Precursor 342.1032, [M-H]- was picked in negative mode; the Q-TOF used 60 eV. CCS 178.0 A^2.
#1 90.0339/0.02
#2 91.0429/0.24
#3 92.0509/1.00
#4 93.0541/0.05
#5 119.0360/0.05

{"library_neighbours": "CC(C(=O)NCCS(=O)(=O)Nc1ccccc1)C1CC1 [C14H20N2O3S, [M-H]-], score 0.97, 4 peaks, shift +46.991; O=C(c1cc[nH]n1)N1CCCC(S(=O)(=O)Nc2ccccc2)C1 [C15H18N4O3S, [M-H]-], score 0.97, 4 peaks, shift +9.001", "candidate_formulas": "C16H17N5O2S (+0.5 ppm), C12H22FNO7S (+1.1 ppm), C24H13N3 (-1.4 ppm), C23H18ClN (-6.7 ppm), C13H19Cl2N7 (+7.5 ppm); 67 CHNOPSFCl formulas within 10 ppm", "formula": "C16H17N5O2S", "rdbe": "11", "groups": "aniline nitrogen, nitrile, sulfonamide, benzene ring, piperidine", "smiles": "C(#N)c1nccnc1N1CCCC(S(=O)(=O)Nc2ccccc2)C1"}
